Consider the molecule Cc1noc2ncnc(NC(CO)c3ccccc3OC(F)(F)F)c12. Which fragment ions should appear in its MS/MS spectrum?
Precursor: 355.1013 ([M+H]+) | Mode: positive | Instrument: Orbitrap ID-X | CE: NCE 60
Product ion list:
65.038 4 C5H5+
79.029 3
81.044 7
82.028 15
91.054 100 C7H7+
107.024 21
119.049 4 C8H7O+
124.050 7
151.061 6 C6H7N4O+
